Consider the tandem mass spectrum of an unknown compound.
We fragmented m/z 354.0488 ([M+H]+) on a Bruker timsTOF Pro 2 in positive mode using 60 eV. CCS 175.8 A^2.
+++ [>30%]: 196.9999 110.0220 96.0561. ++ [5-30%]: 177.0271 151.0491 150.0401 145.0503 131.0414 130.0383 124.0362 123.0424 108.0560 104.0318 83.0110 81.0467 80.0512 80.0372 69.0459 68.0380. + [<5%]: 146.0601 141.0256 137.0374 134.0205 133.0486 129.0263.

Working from [M+H]+: M = 354.0488 - 1.0073 = 353.0415 Da.
Elemental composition C10H10F3N5O4S (+2.7 ppm, RDBE 7), picked from 127 formulas within 10 ppm.
My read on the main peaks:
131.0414 C5H5F2N2+, loss of C5H6FN3O4S
96.0561 C4H6N3+, loss of C6H5F3N2O4S
83.0110 C2H2F3+, loss of C8H9N5O4S
80.0372 C4H4N2+, loss of C6H7F3N3O4S
69.0459 C3H5N2+, loss of C7H6F3N3O4S
Substructure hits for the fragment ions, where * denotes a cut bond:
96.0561 *Nc1cnn(C)c1*
83.0110 *CC(F)(F)F
69.0459 *c1cnn(*)c1
What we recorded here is 1-methyl-4-[1-(2,2,2-trifluoroethyl)-1H-pyrazole-4-sulfonamido]-1H-pyrazole-5-carboxylic acid, with formula C10H10F3N5O4S and SMILES C(F)(F)(F)Cn1cc(S(=O)(=O)Nc2cnn(C)c2C(=O)O)cn1.
